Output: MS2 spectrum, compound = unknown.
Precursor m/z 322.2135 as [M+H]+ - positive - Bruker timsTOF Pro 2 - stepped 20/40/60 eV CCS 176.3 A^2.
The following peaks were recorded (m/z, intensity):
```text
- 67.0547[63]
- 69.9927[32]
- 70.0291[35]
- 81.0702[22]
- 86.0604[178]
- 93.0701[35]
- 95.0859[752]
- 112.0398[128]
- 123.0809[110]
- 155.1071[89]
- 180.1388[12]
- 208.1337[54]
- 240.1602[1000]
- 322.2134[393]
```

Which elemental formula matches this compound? C17H27N3O3
Elucidated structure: COC(=O)C1CCCCCC1NC(=O)CCCn1ccnc1C
